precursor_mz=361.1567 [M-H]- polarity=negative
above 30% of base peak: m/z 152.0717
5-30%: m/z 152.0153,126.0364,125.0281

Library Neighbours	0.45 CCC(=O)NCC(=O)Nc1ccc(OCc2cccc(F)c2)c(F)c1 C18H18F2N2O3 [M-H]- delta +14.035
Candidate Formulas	C19H23FN2O4 (-0.6 ppm), C11H22N8O6 (-6.2 ppm), C13H25F3N2O6 (-6.9 ppm), C15H29ClF2O5 (-8.8 ppm); 76 CHNOPSFCl formulas within 10 ppm
Formula	C19H23FN2O4
Smiles	CCOc1cc(F)ccc1NC(=O)C(C)N1C(=O)C2CCCCC2C1=O
Instrument	Bruker timsTOF Pro 2
Collision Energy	60 eV
Ccs	182.4
